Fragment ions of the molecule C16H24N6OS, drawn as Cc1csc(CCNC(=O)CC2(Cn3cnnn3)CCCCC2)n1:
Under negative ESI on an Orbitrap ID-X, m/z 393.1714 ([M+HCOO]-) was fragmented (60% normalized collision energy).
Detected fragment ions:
44.998(100)
41.998(32)
194.130(10)
41.014(7)
151.124(5)
112.023(3)
176.120(3)
